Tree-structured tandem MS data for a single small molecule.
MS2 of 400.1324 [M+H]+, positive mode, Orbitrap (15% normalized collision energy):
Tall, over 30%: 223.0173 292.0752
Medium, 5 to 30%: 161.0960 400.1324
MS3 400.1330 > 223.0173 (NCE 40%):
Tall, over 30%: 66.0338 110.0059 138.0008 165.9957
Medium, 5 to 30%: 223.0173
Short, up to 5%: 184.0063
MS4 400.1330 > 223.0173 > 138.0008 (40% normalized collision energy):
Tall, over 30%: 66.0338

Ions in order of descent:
C20H22N3O4S+ -(C11H15NO)-> C9H7N2O3S+
State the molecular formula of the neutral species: C20H21N3O4S. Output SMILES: COc1ccc(C2CCCN2C(=O)c2cc3c(=O)n(C)c(=O)n(C)c3s2)cc1.
